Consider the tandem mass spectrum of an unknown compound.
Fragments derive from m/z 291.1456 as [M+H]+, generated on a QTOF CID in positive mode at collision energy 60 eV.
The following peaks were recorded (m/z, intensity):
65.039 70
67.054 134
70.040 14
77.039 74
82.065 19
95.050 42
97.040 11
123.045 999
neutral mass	290.1379
precursor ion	C14H19N4O3+
fragments	123.045 C7H7O2+; 95.050 C6H7O+; 77.039 C6H5+; 67.054 C5H7+; 65.039 C5H5+
formula	C14H18N4O3
rdbe	8
groups	amide; alcohol; pyrrolidine; furan
smiles	Cc1cc(C)c(C(=O)N2CCC(O)(Cn3ccnn3)C2)o1
name	1-(3,5-dimethylfuran-2-carbonyl)-3-[(1H-1,2,3-triazol-1-yl)methyl]pyrrolidin-3-ol
